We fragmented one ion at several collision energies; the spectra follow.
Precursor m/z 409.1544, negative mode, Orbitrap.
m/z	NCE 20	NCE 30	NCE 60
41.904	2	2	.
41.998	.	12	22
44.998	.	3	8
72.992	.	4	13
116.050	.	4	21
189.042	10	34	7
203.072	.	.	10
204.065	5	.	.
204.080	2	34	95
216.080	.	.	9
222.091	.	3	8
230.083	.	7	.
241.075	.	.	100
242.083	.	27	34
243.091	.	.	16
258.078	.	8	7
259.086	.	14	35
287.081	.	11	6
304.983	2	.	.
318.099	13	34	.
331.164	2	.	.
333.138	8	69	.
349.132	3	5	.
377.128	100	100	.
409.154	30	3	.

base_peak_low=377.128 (C25H17N2O2-); base_peak_high=241.075 (C17H9N2-)
What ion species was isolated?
[M-H]-
For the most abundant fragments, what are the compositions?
377.128 C25H17N2O2-; 333.138 C24H17N2-; 318.099 C19H14N2O3-; 287.081 C18H11N2O2-; 259.086 C17H11N2O-; 243.091 C17H11N2-; 241.075 C17H9N2-; 204.080 C15H10N-
What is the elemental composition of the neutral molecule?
C26H22N2O3
What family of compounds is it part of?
Carboxylic acids and derivatives / Amino acids, peptides, and analogues
Give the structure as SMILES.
COC(=O)C(Cc1ccccc1)NC(=O)c1cc(-c2ccccc2)nc2ccccc12
